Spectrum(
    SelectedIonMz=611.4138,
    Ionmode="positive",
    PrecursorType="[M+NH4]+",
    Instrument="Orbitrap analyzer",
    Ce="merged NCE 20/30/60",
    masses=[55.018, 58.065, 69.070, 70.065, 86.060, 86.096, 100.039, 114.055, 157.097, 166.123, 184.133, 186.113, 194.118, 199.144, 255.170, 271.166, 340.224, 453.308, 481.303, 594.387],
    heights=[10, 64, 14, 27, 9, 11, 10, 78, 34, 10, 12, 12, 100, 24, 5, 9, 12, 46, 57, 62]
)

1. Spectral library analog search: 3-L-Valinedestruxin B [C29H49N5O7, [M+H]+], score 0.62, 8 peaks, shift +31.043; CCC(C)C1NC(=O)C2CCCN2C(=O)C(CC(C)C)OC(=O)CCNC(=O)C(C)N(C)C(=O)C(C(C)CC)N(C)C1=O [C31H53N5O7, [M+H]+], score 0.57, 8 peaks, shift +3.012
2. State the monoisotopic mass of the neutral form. 593.3788
3. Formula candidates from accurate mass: C31H47N9O3 (-0.4 ppm), C30H51N5O7 (+1.9 ppm), C30H59NO6S2 (+2.7 ppm), C38H56ClNS (-3.7 ppm), C25H51F4N5O6 (+4.1 ppm); 83 CHNOPSFCl formulas within 5 ppm
4. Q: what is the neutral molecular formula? C30H51N5O7
5. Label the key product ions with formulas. 594.387 C30H52N5O7+, 86.096 C5H12N+, 70.065 C4H8N+
6. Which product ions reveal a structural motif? 86.096 = leucine/isoleucine immonium; 70.065 = pyrrolinium (proline/pyrrolidine immonium)
7. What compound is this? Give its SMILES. CCC(C)C1NC(=O)C2CCCN2C(=O)C(CC(C)C)OC(=O)CCNC(=O)C(C)N(C)C(=O)C(C(C)C)N(C)C1=O
8. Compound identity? Destruxin B
9. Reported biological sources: Metarhizium anisopliae, Alternaria brassicae
